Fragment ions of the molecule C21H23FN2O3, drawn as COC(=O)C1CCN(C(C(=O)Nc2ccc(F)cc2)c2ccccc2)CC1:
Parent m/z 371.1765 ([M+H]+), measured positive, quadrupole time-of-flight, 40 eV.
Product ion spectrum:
strong (>30%): 150.035 200.088 232.134
medium (5-30%): 122.040 144.102
weak (<5%): 82.065 91.055 112.076 228.082
